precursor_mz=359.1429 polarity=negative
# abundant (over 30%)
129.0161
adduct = [M+HCOO]-
neutral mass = 314.1442
formula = C15H20F2N2O3
groups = alcohol, urea, benzene ring, aryl fluoride
name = N-[2-(2,4-difluorophenoxy)ethyl]-3-(2-hydroxypropan-2-yl)azetidine-1-carboxamide
smiles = CC(C)(O)C1CN(C(=O)NCCOc2ccc(F)cc2F)C1
instrument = Bruker timsTOF Pro 2
collision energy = 60 eV
ccs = 182.4
